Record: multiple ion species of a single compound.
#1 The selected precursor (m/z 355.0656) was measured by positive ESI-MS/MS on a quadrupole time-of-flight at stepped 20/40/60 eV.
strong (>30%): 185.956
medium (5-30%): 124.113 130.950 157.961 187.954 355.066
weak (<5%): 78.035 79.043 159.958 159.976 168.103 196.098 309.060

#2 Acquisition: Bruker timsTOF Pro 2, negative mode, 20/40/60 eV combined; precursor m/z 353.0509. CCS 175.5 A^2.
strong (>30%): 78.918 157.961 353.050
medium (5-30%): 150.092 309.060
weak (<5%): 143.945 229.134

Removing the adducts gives 354.0583 from 355.0656 as [M+H]+; 354.0582 from 353.0509 as [M-H]-.
formula	C15H19BrN2O3
fragments	from the [M+H]+ precursor, 309.060 C14H18BrN2O+, 185.956 C6H5BrNO+, 157.961 C5H5BrN+, 124.113 C8H14N+, 79.043 C5H5N+
smiles	Cn1cc(Br)cc1C(=O)N1C(C(=O)O)CC2CCCCC21
